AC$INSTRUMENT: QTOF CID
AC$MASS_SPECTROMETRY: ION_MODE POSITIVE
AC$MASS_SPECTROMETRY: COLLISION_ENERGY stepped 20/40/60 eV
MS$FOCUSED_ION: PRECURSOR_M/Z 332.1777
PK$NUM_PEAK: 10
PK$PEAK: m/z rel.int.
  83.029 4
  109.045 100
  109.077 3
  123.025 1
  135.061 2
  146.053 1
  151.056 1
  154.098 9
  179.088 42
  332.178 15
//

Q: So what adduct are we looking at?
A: [M+H]+
Q: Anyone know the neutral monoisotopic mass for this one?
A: 331.1696
Q: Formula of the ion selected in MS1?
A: C18H23FN3O2+
Q: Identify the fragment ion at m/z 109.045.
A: C7H6F+
Q: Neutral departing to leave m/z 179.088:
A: C7H11N3O
Q: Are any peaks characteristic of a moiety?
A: 109.045 = fluorobenzyl
Q: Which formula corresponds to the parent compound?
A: C18H22FN3O2
Q: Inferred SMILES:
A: N(C(=O)Cn1nc(C)cc1C)C(c1ccc(F)cc1)C1CCCO1
